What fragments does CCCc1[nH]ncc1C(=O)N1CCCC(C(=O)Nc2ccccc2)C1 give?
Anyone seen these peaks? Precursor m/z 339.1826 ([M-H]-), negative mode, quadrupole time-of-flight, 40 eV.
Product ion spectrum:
MZ=92.050|INT=46
MZ=203.120|INT=100
MZ=234.127|INT=14
Collision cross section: 196.1
